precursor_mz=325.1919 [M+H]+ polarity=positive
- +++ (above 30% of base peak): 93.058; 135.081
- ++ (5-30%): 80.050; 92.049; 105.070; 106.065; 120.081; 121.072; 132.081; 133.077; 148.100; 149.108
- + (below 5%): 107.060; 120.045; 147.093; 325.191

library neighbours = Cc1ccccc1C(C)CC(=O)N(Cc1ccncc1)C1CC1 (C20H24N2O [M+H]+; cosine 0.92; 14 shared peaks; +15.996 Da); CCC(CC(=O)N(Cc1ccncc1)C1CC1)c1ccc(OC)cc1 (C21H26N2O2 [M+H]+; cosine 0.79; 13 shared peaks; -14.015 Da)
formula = C20H24N2O2
precursor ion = C20H25N2O2+
smiles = COc1ccc(C(C)CC(=O)N(Cc2ccncc2)C2CC2)cc1
instrument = Bruker timsTOF Pro 2
collision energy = 40 eV
ccs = 173.8
